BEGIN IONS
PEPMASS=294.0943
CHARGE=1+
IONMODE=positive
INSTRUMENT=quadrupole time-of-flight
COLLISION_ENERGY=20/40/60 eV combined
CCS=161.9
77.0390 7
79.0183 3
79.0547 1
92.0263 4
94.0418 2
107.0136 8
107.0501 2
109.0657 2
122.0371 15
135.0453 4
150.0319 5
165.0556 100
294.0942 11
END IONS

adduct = [M+H]+
formula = C15H13F2NO3
fragments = 165.0556 C9H9O3+, 77.0390 C6H5+
smiles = COc1ccc(OC)c(C(=O)Nc2cc(F)ccc2F)c1
